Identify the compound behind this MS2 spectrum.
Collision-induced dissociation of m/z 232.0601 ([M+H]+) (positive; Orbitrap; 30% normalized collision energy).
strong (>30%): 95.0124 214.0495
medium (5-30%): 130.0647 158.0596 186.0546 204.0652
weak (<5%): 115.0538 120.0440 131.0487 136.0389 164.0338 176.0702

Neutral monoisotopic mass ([M+H]+): 232.0601 - 1.0073 = 231.0528 Da
Q: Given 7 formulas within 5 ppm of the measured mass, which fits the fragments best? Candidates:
C10H11F2NOS -0.5 ppm, 64%
C12H9NO4 -1.4 ppm, 100%
C5H15ClN3O3P -4.9 ppm, 62%
Anyone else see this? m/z 95.0124 fits C5H3O2+ from C12H9NO4 but nothing from C10H11F2NOS.
Most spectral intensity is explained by C12H9NO4; it sits at -1.4 ppm with RDBE 9.
Sub-formulas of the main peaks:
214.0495 C12H8NO3+, loss of water (H2O)
204.0652 C11H10NO3+, loss of carbon monoxide (CO)
186.0546 C11H8NO2+, loss of formic acid (or H2O + CO) (CH2O2)
158.0596 C10H8NO+, loss of C2H2O3
95.0124 C5H3O2+, loss of C7H7NO2
Product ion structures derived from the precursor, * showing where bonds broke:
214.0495 *C(=O)c1cccc(NC(=O)c2ccco2)c1
186.0546 *c1cccc(NC(=O)c2ccco2)c1
95.0124 *C(=O)c1ccco1
Which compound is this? 3-(furan-2-amido)benzoic acid, C12H9NO4, SMILES O=C(O)c1cccc(NC(=O)c2ccco2)c1.
